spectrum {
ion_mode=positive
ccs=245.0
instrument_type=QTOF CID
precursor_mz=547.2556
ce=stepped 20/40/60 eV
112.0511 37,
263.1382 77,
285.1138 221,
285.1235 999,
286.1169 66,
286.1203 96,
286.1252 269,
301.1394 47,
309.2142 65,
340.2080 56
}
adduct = [2M+Na]+
formula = C14H18N2O3
precursor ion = C28H36N4NaO6+
rdbe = 7
